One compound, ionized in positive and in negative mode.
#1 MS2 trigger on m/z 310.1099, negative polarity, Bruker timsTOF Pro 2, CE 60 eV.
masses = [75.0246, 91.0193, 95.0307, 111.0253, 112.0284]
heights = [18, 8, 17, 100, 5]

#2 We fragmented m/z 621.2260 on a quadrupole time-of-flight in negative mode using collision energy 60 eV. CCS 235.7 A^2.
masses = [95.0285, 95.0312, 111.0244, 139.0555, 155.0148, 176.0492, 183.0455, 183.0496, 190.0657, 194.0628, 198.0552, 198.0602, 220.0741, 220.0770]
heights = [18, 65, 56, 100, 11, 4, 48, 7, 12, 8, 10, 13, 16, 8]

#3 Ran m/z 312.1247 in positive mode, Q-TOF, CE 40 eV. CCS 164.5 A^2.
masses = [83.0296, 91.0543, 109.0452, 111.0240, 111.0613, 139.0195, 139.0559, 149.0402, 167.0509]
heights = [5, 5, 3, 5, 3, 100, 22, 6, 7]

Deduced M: 311.1172 from 310.1099 as [M-H]-; 311.1166 from 621.2260 as [2M-H]-; 311.1174 from 312.1247 as [M+H]+.
{"formula": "C15H18FNO5", "fragments": "from the [2M-H]- precursor, 198.0552 C12H8NO2-, 194.0628 C10H9FNO2-, 111.0244 C9H3-, 95.0285 C6H4F-", "smiles": "c1ccc(F)c(OCC)c1C(=O)N1CCOC(CC(=O)O)C1"}
